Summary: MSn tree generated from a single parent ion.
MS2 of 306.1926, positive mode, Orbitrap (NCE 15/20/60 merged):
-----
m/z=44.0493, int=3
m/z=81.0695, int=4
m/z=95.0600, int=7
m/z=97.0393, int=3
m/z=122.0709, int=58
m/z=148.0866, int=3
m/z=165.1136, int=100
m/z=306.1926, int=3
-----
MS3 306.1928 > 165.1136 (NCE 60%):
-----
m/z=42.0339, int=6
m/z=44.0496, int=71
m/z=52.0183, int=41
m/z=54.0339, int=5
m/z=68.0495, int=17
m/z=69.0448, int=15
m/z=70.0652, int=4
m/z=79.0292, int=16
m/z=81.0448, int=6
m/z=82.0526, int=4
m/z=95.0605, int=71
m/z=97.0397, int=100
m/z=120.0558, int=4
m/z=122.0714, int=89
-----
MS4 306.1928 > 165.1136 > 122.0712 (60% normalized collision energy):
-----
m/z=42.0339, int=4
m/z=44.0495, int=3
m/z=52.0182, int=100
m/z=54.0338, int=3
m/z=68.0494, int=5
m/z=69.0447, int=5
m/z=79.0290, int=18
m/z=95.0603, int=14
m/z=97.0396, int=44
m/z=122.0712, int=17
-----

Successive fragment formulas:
C15H24N5O2+ -(C7H11NO2)-> C8H13N4+ -(C2H5N)-> C6H8N3+
Adduct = [M+H]+
Formula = C15H23N5O2
Smiles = O=C(NC1CCC(O)CC1)N1CCN(c2cnccn2)CC1
